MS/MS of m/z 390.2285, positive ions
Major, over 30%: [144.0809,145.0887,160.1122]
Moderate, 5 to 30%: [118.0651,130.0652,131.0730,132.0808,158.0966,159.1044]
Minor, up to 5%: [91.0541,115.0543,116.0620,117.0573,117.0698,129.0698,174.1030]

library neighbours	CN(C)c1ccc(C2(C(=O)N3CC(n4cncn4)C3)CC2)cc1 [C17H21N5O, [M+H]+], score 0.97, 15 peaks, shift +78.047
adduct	[M+H]+
formula	C23H27N5O
precursor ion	C23H28N5O+
instrument	Orbitrap ID-X
collision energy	NCE 60
